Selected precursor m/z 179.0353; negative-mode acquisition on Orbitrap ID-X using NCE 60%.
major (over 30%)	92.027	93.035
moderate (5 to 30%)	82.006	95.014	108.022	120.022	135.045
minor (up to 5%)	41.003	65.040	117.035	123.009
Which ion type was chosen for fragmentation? [M-H]-
Which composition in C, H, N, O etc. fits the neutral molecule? C9H8O4
Compound: 5-Acetylsalicylic acid
Structure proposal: CC(=O)c1ccc(O)c(C(=O)O)c1
